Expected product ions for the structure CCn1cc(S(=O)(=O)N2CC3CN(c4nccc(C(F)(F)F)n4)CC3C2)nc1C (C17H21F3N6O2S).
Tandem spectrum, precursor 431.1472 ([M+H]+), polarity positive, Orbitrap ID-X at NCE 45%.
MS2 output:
5–30 % at m/z 46.065, 109.044, 109.076 [C6H9N2+], 111.091, 190.059 [C7H7F3N3+], 228.075 [C10H9F3N3+], 322.044, 367.187, 431.149 [C17H22F3N6O2S+].
> 30 % at m/z 44.049 [C2H6N+], 56.049, 191.048.
